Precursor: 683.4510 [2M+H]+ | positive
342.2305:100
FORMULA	C19H27N5O
FRAGMENTS	342.2305 C19H28N5O+
RDBE	9
INSTRUMENT	Bruker timsTOF Pro 2
COLLISION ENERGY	20 eV
CCS	264.2
